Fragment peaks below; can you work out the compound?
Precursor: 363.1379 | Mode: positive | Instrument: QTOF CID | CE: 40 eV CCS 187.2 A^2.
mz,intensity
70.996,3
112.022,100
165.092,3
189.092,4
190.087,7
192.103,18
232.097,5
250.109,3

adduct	[M+H]+
formula	C18H22N2O4S
smiles	COc1cc2c(cc1OC)C(CC(=O)O)N(Cc1cnc(C)s1)CC2
